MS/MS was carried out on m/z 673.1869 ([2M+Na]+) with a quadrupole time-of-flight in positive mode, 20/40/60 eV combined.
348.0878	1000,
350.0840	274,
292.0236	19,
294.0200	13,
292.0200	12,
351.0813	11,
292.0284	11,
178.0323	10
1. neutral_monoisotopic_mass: 325.0993
2. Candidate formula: C15H17ClFN3O2
3. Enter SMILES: CC(NC(=O)c1ccc(Cl)cc1F)c1nc(C(C)(C)C)no1
